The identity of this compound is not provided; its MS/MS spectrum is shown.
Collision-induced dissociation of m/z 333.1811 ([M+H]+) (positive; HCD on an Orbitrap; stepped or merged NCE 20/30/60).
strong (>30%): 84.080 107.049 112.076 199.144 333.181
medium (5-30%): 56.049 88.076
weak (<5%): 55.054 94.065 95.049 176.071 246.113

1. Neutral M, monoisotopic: 332.1736
2. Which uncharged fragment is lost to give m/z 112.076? C12H15NO3
3. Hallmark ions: 84.080 = tetrahydropyridinium (piperidine type)
4. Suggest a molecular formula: C18H24N2O4
5. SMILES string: O=C(Cc1cccc(O)c1)N1CCC(C(=O)N2CCOCC2)CC1
